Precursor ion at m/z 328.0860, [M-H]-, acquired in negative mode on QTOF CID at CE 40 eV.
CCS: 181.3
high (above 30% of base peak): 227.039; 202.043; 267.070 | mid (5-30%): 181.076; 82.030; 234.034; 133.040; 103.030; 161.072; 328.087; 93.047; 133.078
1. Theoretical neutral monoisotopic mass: 329.0931
2. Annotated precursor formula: C17H15ClN3O2-
3. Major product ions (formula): 267.070 C16H12ClN2-, 227.039 C13H8ClN2-, 202.043 C12H9ClN-, 181.076 C12H9N2-, 82.030 C4H4NO-
4. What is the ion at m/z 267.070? C16H12ClN2-
5. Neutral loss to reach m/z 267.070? CH3NO2
6. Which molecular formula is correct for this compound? C17H16ClN3O2
7. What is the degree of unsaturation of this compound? 11
8. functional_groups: amide; lactam; benzene ring; pyridine; aryl chloride
9. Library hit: (2R)-N-[(3-chlorophenyl)(pyridin-2-yl)methyl]-5-oxopyrrolidine-2-carboxamide
10. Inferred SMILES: O=C1CCC(C(=O)NC(c2cccc(Cl)c2)c2ccccn2)N1
